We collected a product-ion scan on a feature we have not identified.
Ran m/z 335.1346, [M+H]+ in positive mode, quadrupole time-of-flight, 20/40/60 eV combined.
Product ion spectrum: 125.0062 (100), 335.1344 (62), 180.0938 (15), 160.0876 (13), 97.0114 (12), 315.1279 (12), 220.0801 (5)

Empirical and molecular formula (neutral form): C16H19FN4OS. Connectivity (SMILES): Cc1cscc1C(=O)N(C)CC1CC(F)CN1c1cccnn1.
